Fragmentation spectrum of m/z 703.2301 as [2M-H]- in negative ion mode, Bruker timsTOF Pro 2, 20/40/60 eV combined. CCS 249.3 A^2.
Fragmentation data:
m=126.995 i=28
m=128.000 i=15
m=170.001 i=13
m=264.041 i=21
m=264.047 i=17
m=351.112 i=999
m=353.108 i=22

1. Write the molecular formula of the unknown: C17H21ClN2O4
2. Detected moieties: amide; phenol; benzene ring; piperidine; morpholine; aryl chloride
3. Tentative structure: O=C(c1c(O)cccc1Cl)N1CCCC(C(=O)N2CCOCC2)C1
